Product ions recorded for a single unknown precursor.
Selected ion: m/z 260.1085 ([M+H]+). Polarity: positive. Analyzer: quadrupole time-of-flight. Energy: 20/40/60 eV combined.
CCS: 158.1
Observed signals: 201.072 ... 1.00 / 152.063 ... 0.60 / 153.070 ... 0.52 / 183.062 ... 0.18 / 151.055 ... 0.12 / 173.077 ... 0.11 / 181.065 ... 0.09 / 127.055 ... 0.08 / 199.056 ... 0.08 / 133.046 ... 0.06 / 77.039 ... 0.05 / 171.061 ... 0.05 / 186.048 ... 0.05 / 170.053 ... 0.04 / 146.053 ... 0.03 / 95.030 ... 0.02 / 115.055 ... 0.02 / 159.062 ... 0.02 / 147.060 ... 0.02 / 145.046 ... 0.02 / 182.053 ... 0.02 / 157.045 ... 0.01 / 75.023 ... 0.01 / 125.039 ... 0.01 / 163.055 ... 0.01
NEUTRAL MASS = 259.1009
PRECURSOR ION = C15H15FNO2+
FRAGMENTS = 201.072 C13H10FO+; 183.062 C13H8F+; 153.070 C12H9+
DIAGNOSTIC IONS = 77.039 = phenyl
FORMULA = C15H14FNO2
RDBE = 9
GROUPS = amide, benzene ring, aryl fluoride
SMILES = CC(=O)NCc1ccccc1Oc1ccccc1F
